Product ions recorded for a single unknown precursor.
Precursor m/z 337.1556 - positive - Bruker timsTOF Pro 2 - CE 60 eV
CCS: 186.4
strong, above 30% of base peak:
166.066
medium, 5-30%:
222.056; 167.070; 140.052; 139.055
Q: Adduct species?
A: [M+H]+
Q: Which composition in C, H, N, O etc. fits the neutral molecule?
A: C20H20N2O3
Q: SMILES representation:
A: CC1(CNC(=O)c2ccc3nc(-c4ccccc4)oc3c2)CCCO1
